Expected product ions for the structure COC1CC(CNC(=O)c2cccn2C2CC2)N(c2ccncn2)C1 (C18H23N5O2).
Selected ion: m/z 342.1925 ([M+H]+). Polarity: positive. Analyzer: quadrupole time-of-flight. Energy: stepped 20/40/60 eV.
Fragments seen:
abundant [>30%] at m/z 106.0659, 134.0611, 235.1199, 342.1929.
less abundant [5-30%] at m/z 79.0551, 120.0564, 160.0875, 192.1140.
low abundance [<5%] at m/z 77.0393, 137.0593.
CCS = 184.8
